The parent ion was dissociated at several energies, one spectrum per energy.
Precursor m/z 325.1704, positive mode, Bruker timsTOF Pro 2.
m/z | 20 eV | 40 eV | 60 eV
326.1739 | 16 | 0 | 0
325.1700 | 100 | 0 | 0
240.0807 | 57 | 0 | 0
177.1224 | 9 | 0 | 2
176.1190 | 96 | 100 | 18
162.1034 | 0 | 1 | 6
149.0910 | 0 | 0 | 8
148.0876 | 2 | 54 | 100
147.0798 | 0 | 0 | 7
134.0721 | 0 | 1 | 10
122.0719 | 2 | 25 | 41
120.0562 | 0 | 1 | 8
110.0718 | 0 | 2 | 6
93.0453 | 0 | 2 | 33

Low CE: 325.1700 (C15H25N4O2S+) most intense. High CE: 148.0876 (C8H10N3+) most intense.
adduct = [M+H]+
fragments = 240.0807 C10H14N3O2S+; 176.1190 C10H14N3+; 148.0876 C8H10N3+; 134.0721 C7H8N3+; 122.0719 C6H8N3+; 93.0453 C5H5N2+
formula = C15H24N4O2S
smiles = Cc1cnc(N2CCCC(S(=O)(=O)NC3CCCC3)C2)nc1
